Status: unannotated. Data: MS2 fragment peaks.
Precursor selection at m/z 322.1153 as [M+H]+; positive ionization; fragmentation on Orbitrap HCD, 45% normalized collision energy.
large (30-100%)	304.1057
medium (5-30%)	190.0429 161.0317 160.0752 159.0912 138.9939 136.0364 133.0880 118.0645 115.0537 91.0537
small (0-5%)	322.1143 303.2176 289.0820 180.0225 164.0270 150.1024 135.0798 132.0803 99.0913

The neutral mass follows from [M+H]+ as 322.1153 - 1.0073 = 321.1080 Da.
Mass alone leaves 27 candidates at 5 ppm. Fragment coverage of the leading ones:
C16H14F3N3O -2.7 ppm, 88%
C11H20N3O6P -3.0 ppm, 82%
C12H20ClN3O5 -3.5 ppm, 70%
C11H20FN5OS2 -4.1 ppm, 77%
The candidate C16H14F3N3O wins on explained fragment intensity; error -2.7 ppm, RDBE 10.
Working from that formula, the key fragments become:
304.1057 C16H13F3N3+, loss of water (H2O)
289.0820 C15H10F3N3+, loss of CH5O
161.0317 C6H4F3N2+, loss of C10H11NO
160.0752 C10H10NO+, loss of C6H5F3N2
133.0880 C9H11N+, loss of C7H4F3N2O
132.0803 C9H10N+, loss of C7H5F3N2O
118.0645 C8H8N+, loss of C8H7F3N2O
115.0537 C9H7+, loss of C7H8F3N3O
91.0537 C7H7+, loss of C9H8F3N3O; benzyl/tropylium
Confirmed: Cc1nc(C(=O)N2c3ccccc3CC2C)cc(C(F)(F)F)n1 (C16H14F3N3O).
